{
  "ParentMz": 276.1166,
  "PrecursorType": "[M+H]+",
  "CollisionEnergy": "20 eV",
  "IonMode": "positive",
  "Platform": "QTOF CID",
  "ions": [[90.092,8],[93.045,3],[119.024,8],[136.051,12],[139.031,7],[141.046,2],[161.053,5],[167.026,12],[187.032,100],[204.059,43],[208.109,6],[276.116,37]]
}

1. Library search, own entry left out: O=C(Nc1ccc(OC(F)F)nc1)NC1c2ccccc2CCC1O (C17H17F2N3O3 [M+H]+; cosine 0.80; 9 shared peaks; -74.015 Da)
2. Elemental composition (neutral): C11H15F2N3O3
3. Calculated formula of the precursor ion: C11H16F2N3O3+
4. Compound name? 1-[6-(difluoromethoxy)pyridin-3-yl]-3-(1-hydroxy-2-methylpropan-2-yl)urea
5. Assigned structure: CC(C)(CO)NC(=O)Nc1ccc(OC(F)F)nc1
